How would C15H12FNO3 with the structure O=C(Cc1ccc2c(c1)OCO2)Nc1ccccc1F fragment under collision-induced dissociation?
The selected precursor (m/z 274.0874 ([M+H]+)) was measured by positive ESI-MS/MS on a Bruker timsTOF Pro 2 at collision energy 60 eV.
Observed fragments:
strong (>30%): 77.0385 135.0445 105.0339
medium (5-30%): 79.0543 111.0480 92.0498 83.0292 95.0295 112.0562 110.0400 90.0344
weak (<5%): 107.0495 170.0525
Ion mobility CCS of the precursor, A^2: 160.2
